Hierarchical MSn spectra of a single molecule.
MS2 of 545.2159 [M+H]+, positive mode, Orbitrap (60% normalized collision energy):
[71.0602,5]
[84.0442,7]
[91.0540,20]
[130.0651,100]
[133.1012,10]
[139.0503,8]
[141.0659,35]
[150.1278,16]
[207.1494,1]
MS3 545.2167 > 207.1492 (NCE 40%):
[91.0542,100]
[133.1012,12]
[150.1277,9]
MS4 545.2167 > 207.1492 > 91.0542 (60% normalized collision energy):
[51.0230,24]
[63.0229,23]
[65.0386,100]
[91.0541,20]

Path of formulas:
C26H34N4O7P+ -(C14H15N2O6P)-> C12H19N2O+ -(C5H12N2O)-> C7H7+
formula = C26H33N4O7P
smiles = O=C(CNC(=O)C(COP(=O)(O)O)NC(=O)CCc1c[nH]c2ccccc12)NCCCCc1ccccc1
name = BRCA1-IN-2
